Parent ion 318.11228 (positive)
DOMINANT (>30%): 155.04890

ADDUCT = [M+H]+
FORMULA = C20H15NO3
FRAGMENTS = 155.04890 C11H7O+
SMILES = c12ccccc1C(O)(CC(=O)c1ccc3ccccc3c1)C(=O)N2
NAME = 3-hydroxy-3-[2-(2-naphthyl)-2-oxoethyl]-1,3-dihydro-2H-indol-2-one
INSTRUMENT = Orbitrap ID-X
COLLISION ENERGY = NCE 20%
